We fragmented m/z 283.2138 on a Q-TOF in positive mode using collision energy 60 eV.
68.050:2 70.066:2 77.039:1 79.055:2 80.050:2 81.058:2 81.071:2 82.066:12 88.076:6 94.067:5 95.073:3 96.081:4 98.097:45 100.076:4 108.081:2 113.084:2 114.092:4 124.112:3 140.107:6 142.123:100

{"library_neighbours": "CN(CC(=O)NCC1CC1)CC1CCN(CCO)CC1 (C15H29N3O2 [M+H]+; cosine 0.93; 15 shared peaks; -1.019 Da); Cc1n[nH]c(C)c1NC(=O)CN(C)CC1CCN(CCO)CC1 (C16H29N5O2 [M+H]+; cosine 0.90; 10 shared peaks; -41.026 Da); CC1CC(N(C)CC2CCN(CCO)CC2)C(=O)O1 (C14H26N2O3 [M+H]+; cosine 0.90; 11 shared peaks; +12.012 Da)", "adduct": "[M+H]+", "candidate_formulas": "C11H27FN4O3 (-0.7 ppm), C14H26N4O2 (+3.4 ppm), C9H27ClN8 (+6.4 ppm), C9H24F2N8 (-9.5 ppm)", "formula": "C14H26N4O2", "fragments": "142.123 C8H16NO+; 140.107 C8H14NO+; 98.097 C6H12N+; 88.076 C4H10NO+; 82.066 C5H8N+", "rdbe": "4", "smiles": "CCc1nc(CN(C)CC2CCN(CCO)CC2)no1", "name": "2-[4-({[(5-ethyl-1,2,4-oxadiazol-3-yl)methyl](methyl)amino}methyl)piperidin-1-yl]ethan-1-ol"}
